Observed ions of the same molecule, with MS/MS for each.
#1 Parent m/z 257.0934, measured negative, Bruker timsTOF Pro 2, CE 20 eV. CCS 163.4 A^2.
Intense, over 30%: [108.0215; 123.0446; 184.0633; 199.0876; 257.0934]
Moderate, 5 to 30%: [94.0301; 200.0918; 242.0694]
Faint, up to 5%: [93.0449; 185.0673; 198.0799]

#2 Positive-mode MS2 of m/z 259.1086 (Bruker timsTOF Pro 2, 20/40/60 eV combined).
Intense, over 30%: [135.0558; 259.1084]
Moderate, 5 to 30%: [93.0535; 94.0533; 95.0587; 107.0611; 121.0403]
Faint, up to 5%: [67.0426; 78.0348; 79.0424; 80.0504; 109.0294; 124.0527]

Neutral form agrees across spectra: 258.1007 from 257.0934 as [M-H]-; 258.1013 from 259.1086 as [M+H]+.
Chemical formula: C14H14N2O3. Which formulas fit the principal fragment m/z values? from the [M+H]+ precursor, 135.0558 C7H7N2O+, 121.0403 C6H5N2O+, 107.0611 C6H7N2+, 94.0533 C5H6N2+. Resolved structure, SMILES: COc1ccc(OCC(=O)Nc2cccnc2)cc1. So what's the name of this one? 2-(4-methoxyphenoxy)-N-(pyridin-3-yl)acetamide.
